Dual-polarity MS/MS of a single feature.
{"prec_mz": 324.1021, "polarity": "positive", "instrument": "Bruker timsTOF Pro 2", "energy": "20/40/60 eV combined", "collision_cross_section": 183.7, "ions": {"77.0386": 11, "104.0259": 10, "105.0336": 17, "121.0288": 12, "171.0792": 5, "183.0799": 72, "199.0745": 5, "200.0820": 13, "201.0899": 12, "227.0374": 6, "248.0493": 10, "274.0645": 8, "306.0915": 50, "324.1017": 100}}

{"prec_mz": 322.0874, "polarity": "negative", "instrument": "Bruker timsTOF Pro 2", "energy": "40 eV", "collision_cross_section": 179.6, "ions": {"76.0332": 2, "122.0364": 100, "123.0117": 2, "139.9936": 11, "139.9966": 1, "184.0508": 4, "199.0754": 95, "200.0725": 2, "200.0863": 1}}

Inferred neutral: 323.0948 from 324.1021 as [M+H]+, 323.0947 from 322.0874 as [M-H]-
Formula: C14H17N3O4S
Fragments: from the [M+H]+ precursor, 306.0915 C14H16N3O3S+; 200.0820 C11H10N3O+; 105.0336 C7H5O+; 104.0259 C5H2N3+; 77.0386 C6H5+
Smiles: COCCS(=O)(=O)c1ccc(C(=O)Nc2cc(C)n[nH]2)cc1
